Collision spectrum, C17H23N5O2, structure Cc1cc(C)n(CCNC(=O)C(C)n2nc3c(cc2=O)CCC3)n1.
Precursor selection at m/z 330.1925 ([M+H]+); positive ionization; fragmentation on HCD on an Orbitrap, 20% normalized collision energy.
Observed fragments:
strong (>30%): 191.081 [C10H11N2O2+] 330.192 [C17H24N5O2+]
medium (5-30%): 163.087 [C9H11N2O+] 190.134 [C11H16N3+] 150.091
weak (<5%): 161.096 234.124 [C12H16N3O2+] 140.118 [C7H14N3+] 136.087 [C7H10N3+]
